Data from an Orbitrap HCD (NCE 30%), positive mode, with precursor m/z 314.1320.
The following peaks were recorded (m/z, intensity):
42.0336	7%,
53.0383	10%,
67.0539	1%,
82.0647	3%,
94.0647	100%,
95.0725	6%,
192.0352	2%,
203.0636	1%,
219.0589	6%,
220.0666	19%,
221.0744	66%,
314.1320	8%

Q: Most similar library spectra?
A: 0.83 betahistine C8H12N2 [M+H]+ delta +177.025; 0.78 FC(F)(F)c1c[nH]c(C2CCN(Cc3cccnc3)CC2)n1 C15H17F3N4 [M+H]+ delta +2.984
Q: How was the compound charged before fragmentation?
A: [M+H]+
Q: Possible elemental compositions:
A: C17H19N3OS (-0.5 ppm), C16H21ClFNO2 (+0.8 ppm), C9H21ClFN7S (-1.4 ppm), C12H19F4N3S (+3.6 ppm), C18H20NO2P (+5.0 ppm); 16 CHNOPSFCl formulas within 5 ppm
Q: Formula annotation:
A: C17H19N3OS
Q: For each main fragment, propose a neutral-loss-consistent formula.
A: 221.0744 C11H13N2OS+, 220.0666 C11H12N2OS+, 95.0725 C6H9N+, 94.0647 C6H8N+, 53.0383 C4H5+
Q: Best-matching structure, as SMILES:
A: Cc1ccc(C)n1-n1c(C)nc2sc3c(c2c1=O)CCCC3
